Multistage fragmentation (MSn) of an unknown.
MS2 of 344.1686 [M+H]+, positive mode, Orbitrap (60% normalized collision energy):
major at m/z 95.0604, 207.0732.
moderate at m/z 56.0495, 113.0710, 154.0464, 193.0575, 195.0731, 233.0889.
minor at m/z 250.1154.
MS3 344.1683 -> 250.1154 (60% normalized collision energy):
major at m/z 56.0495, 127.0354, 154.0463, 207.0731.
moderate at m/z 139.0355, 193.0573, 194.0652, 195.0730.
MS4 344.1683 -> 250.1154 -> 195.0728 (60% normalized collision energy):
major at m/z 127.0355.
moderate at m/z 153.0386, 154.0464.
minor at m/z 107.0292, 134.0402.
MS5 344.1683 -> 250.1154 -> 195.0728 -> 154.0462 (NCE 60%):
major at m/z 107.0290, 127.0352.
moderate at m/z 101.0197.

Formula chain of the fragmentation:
C18H20F2N5+ -(C5H6N2)-> C13H14F2N3+ -(C3H5N)-> C10H9F2N2+ -(C2H3N)-> C8H6F2N+
{"formula": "C18H19F2N5", "smiles": "Cc1cn[nH]c1CNC1CCc2nc(-c3ccc(F)cc3F)cn2C1"}
